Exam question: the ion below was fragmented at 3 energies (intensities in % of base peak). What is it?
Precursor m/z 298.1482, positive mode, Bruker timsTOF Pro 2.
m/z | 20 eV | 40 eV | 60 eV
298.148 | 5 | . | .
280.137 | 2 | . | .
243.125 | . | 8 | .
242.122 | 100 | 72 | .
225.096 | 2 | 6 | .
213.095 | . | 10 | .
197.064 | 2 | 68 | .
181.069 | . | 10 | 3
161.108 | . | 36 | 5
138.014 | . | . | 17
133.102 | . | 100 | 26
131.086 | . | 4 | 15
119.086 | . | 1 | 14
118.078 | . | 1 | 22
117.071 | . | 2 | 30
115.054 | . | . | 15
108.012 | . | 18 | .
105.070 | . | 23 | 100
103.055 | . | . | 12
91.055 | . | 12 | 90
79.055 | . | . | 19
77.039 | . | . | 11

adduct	[M+H]+
formula	C15H23NO3S
smiles	CCC(=O)NCCS(=O)(=O)c1ccc(C(C)(C)C)cc1
